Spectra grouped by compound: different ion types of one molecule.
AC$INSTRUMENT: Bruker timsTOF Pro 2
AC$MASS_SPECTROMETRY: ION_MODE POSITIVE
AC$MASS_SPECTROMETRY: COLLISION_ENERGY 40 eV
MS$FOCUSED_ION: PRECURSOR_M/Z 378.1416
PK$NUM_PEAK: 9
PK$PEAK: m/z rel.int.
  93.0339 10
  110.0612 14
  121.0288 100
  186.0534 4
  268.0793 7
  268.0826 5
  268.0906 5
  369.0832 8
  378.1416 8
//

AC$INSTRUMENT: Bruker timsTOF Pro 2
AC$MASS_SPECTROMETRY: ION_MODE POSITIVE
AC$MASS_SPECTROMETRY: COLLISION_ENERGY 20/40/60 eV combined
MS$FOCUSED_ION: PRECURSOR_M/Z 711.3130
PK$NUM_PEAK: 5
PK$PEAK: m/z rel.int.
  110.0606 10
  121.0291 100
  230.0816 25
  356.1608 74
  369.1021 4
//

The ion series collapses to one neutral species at 355.1524 from 378.1416 as [M+Na]+; 355.1529 from 711.3130 as [2M+H]+.
- What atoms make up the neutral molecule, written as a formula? C19H21N3O4
- Can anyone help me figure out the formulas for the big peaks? from the [M+Na]+ precursor, 186.0534 C9H9NNaO2+; 121.0288 C7H5O2+; 110.0612 C6H8NO+; 93.0339 C6H5O+
- Structure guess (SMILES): Cc1cc(CN(C)C(=O)c2ccc(OCc3c(C)noc3C)cc2)no1
